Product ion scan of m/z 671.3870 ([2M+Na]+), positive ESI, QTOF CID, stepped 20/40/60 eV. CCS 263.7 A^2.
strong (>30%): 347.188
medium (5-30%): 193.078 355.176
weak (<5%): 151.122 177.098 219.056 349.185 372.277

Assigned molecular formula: C16H28N4OS. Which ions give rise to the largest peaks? 347.188 C16H28N4NaOS+; 193.078 C8H14N2NaS+; 151.122 C9H15N2+. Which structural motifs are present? primary amine; tertiary amine; urea; thiophene. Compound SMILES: CN(C)C(CNC(=O)NCC1(N)CCCCC1)c1cccs1. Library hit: 1-[(1-aminocyclohexyl)methyl]-3-[2-(dimethylamino)-2-(thiophen-2-yl)ethyl]urea.
